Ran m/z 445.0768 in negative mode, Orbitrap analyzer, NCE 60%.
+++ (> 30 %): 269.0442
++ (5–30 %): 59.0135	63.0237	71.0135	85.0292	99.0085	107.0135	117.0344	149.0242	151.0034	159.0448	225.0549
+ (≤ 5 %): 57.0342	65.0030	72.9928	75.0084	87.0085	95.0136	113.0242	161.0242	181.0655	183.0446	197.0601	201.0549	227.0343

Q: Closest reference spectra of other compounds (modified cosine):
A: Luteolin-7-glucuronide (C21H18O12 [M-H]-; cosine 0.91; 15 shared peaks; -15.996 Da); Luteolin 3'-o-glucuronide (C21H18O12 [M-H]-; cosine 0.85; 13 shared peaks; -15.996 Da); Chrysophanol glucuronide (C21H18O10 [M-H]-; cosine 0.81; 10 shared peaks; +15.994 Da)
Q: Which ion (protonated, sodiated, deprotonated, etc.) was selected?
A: [M-H]-
Q: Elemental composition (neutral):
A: C21H18O11
Q: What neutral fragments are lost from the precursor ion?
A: C6H8O6 (an anhydro-hexuronic acid) to 269.0442
Q: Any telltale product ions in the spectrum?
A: 151.0034 = flavonoid A-ring RDA ion (1,3A-), 59.0135 = acetate or sugar cross-ring ion
Q: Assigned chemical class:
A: Phenylpropanoids and polyketides > Flavonoids > Flavonoid glycosides
Q: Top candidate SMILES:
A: O=C(O)C1OC(Oc2cc(O)c3c(=O)cc(-c4ccc(O)cc4)oc3c2)C(O)C(O)C1O
Q: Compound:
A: apigenin-7-O-glucuronide
Q: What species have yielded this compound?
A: Tanacetum parthenium, Scutellaria baicalensis and others
